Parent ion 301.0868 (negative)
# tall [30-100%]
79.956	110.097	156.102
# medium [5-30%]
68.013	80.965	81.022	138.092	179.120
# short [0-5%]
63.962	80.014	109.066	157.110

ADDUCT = [M-H]-
NEUTRAL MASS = 302.0936
CANDIDATE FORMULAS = C18H16F2S (0.0 ppm), C12H18N2O5S (+1.4 ppm), C15H15ClN4O (+2.1 ppm), C13H20ClN2O2P (-3.4 ppm), C12H19ClN4OS (-9.0 ppm); 59 CHNOPSFCl formulas within 10 ppm
FORMULA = C12H18N2O5S
SMILES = O=C(O)CCC1CCCCN1S(=O)(=O)Cc1ccon1
INSTRUMENT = Bruker timsTOF Pro 2
COLLISION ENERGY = 60 eV
CCS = 177.1
